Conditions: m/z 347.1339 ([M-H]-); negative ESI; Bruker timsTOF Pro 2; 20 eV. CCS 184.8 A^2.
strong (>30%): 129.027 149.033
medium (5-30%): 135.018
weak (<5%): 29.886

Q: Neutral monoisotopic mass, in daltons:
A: 348.1409
Q: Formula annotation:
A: C14H19F3N4O3
Q: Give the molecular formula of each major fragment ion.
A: 149.033 C5H4F3N2-, 135.018 C4H2F3N2-, 129.027 C5H3F2N2-
Q: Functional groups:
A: amide, methoxy, pyrrolidine, pyrazole, trifluoromethyl
Q: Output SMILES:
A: CNC(=O)C1(COC)CCCN1C(=O)Cn1ccc(C(F)(F)F)n1
Q: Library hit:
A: 2-(methoxymethyl)-N-methyl-1-{2-[3-(trifluoromethyl)-1H-pyrazol-1-yl]acetyl}pyrrolidine-2-carboxamide
